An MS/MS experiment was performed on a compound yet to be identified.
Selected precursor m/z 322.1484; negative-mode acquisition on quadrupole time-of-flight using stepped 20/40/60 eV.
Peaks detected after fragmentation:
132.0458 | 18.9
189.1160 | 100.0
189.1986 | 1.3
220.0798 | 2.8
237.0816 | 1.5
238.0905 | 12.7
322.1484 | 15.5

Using [M-H]-, the arithmetic 322.1484 + 1.0073 gives 323.1557 Da for M.
Mass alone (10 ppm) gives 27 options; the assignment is C17H25NO3S, error +0.5 ppm, RDBE 6.
Fragments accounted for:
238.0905 C12H16NO2S-, loss of C5H8O
189.1160 C12H15NO-, loss of C5H9O2S
132.0458 C8H6NO-, loss of C9H18O2S
Parts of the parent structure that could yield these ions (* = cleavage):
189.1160 *Cc1cccc(NC(=O)C(C)(C)C)c1
132.0458 *Cc1cccc(NC(*)=O)c1
Match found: C17H25NO3S / CC(C)(C)C(=O)Nc1cccc(CS(=O)C2CCOCC2)c1
